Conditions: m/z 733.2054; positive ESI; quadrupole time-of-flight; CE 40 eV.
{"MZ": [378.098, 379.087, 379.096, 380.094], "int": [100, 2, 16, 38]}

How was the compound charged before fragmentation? [2M+Na]+
Molecular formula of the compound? C19H18ClN3O2
Which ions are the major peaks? 378.098 C19H18ClN3NaO2+
Groups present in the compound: amide; benzene ring; indole; aryl chloride
Structure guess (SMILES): C(=O)(Nc1ccc(C)c(Cl)c1)C(=O)NCCc1c[nH]c2ccccc12
Record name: N'-(3-chloro-4-methylphenyl)-N-[2-(1H-indol-3-yl)ethyl]ethanediamide
